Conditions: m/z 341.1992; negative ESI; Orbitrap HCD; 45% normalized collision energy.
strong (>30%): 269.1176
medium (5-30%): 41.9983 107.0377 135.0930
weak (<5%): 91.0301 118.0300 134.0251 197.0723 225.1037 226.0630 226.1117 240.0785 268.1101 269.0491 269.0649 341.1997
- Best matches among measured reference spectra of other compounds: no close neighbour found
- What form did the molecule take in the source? [M-H]-
- Neutral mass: 342.2056
- Based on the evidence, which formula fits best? C19H26N4O2
- Determine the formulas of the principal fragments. 269.1176 C15H15N3O2-; 226.1117 C14H14N2O-; 135.0930 C8H11N2-; 107.0377 C6H5NO-; 41.9983 CNO-
- Write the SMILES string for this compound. CN(C)CCOc1ccc(NC(=O)c2n[nH]c3c2CCCCC3)cc1
